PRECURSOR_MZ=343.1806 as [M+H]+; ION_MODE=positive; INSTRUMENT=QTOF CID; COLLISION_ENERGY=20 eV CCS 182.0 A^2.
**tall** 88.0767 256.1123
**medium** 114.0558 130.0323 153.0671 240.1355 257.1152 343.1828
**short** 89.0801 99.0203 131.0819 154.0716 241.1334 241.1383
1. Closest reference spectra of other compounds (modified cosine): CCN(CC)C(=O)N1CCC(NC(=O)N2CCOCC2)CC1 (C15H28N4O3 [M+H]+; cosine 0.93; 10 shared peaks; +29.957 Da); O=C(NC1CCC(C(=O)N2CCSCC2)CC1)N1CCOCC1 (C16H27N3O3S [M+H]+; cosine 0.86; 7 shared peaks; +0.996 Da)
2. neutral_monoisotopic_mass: 342.1726
3. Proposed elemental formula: C15H26N4O3S
4. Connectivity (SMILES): O=C(NC1CCN(C(=O)N2CCSCC2)CC1)N1CCOCC1
